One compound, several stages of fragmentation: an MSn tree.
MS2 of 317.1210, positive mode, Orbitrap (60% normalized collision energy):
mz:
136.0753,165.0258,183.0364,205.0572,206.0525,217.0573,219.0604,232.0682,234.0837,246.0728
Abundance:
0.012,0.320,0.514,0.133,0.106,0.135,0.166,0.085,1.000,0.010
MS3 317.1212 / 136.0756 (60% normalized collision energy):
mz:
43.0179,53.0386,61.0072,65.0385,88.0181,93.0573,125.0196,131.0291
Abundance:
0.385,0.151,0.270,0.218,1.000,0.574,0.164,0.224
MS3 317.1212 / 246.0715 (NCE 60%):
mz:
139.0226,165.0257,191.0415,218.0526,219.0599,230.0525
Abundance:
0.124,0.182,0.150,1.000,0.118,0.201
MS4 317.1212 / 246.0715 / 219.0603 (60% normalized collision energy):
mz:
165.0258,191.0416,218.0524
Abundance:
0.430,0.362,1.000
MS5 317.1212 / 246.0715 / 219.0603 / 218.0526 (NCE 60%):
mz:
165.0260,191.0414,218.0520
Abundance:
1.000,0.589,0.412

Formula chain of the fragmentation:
C16H15F2N4O+, minus C8H5F2N3 gives C8H10NO+
Adduct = [M+H]+
Formula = C16H14F2N4O
Smiles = Cc1cc(C2CCCN2c2cnc3cc(F)c(F)cc3n2)no1
